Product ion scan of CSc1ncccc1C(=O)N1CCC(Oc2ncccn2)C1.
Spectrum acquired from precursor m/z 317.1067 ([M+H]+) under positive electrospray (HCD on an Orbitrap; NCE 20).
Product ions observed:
{"peakList": [
  {"mz": 317.1064, "y": 6},
  {"mz": 221.0744, "y": 38},
  {"mz": 152.0163, "y": 100},
  {"mz": 97.0394, "y": 6}
]}
